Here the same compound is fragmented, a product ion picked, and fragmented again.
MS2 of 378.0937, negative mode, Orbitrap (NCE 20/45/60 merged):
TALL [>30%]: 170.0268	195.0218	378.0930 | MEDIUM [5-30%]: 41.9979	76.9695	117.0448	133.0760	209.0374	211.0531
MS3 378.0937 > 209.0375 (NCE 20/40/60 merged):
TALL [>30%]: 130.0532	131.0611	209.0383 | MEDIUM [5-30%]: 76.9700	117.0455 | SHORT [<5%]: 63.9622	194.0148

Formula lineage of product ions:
C17H20N3O3S2- -(C8H11NOS)-> C9H9N2O2S-
- Which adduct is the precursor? [M-H]-
- Which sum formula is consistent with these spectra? C17H21N3O3S2
- Connectivity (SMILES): CCCc1cc(C(=O)NN=C(C)c2ccc(NS(C)(=O)=O)cc2)cs1
